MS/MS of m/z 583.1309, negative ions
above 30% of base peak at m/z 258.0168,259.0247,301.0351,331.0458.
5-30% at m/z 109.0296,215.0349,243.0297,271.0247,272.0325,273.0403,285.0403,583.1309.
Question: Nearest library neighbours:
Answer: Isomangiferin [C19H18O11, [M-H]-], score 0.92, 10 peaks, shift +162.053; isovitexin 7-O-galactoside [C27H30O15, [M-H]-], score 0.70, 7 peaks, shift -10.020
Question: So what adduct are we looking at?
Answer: [M-H]-
Question: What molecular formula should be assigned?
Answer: C25H28O16
Question: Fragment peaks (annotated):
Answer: 331.0458 C16H11O8-; 301.0351 C15H9O7-; 272.0325 C14H8O6-; 259.0247 C13H7O6-; 258.0168 C13H6O6-
Question: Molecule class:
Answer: Organoheterocyclic compounds > Benzopyrans
Question: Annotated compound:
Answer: Neomangiferin
Question: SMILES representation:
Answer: O=c1c2cc(OC3OC(CO)C(O)C(O)C3O)c(O)cc2oc2cc(O)c(C3OC(CO)C(O)C(O)C3O)c(O)c12
Question: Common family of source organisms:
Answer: Gentianaceae
Question: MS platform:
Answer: Orbitrap ID-X, MSn scans merged into one pseudo-MS2
Question: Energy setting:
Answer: merged NCE 20/40/45/60
